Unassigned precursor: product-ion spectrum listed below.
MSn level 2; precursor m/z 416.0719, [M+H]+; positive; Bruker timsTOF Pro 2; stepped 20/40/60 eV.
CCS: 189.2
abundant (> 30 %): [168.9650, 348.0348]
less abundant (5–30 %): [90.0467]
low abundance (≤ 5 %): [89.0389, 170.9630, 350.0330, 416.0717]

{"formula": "C18H18BrN5O2", "smiles": "Cn1nc(C(=O)N(CCn2ccnc2)Cc2ccccc2Br)ccc1=O"}
